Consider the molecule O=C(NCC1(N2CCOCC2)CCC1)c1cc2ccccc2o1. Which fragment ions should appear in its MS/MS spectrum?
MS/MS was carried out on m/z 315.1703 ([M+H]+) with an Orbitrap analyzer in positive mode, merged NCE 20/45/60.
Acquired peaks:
315.170 100 [C18H23N2O3+]
145.028 99 [C9H5O2+]
228.102 18 [C14H14NO2+]
162.055 12 [C9H8NO2+]
88.075 10 [C4H10NO+]
89.038 6 [C7H5+]
67.054 4 [C5H7+]
154.122 4 [C9H16NO+]
